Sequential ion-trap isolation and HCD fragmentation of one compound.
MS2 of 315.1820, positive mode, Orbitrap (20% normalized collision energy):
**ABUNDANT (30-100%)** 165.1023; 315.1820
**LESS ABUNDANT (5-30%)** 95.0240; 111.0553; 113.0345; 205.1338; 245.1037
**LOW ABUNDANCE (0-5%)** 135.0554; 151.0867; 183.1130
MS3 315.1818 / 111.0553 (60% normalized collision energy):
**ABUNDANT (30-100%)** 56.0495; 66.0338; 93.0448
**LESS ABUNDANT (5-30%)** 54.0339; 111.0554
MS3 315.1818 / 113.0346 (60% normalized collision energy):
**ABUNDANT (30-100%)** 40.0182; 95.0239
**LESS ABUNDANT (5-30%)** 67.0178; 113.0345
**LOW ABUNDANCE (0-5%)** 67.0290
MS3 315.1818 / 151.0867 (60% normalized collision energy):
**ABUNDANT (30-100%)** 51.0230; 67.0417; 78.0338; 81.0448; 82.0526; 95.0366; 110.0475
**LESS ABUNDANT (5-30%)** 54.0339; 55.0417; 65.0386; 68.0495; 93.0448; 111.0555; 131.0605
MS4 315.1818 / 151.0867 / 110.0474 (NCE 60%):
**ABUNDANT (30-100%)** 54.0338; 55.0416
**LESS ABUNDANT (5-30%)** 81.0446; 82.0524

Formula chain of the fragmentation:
C17H23N4O2+, minus C9H12N2O gives C8H11N2O+, minus C3H5 gives C5H6N2O+
Ion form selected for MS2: [M+H]+
What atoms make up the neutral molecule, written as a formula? C17H22N4O2
Deduced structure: CCC(CC)n1nccc1C(=O)N1CC(C)Oc2ncccc21
